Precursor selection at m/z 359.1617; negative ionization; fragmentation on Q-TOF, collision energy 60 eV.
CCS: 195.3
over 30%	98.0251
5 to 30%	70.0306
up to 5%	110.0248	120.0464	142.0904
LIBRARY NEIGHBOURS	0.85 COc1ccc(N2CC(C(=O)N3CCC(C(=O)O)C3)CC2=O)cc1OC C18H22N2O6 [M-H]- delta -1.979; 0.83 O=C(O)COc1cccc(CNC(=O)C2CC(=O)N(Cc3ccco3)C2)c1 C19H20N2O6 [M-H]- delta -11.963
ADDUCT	[M-H]-
FORMULA	C19H24N2O5
PRECURSOR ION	C19H23N2O5-
FRAGMENTS	120.0464 C7H6NO-; 98.0251 C4H4NO2-; 70.0306 C3H4NO-
SMILES	COc1ccc(N2CC(C(=O)NC3(CC(=O)O)CCCC3)CC2=O)cc1
